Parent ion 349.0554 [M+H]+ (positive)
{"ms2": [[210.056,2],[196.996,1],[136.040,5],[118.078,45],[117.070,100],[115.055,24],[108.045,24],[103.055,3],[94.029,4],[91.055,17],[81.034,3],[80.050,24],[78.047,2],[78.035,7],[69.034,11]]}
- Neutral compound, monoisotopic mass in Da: 348.0473
- Give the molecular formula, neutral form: C16H17BrN2O2
- Interpret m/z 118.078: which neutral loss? C7H8BrN2O2
- Structurally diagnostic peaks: 91.055 = benzyl/tropylium
- Assigned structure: Cc1c(Br)cccc1CCNC(=O)c1ncoc1C1CC1
- Which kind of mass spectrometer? Bruker timsTOF Pro 2
- Which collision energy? 60 eV
- Collision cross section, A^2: 165.6
